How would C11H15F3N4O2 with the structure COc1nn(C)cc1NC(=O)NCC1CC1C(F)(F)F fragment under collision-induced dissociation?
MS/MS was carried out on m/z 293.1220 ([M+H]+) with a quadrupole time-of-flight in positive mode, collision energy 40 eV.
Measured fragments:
Strong: 103.0356 [C5H5F2+] / 113.0589 / 126.0669 / 139.0379 / 154.0617 [C6H8N3O2+]. Medium: 77.0201 [C3H3F2+] / 80.0496 [C5H6N+] / 83.0295 [C5H4F+] / 83.0480 [C5H7O+] / 95.0245 [C4H3N2O+] / 96.0561 [C4H6N3+] / 100.0559 [C5H7FN+] / 120.0627 [C5H8F2N+] / 123.0417 [C5H6F3+] / 128.0821 [C5H10N3O+] / 140.0688 [C5H9F3N+]. Weak: 69.0451 [C3H5N2+] / 111.0432 / 112.0516 / 122.0352 [C5H4N3O+].
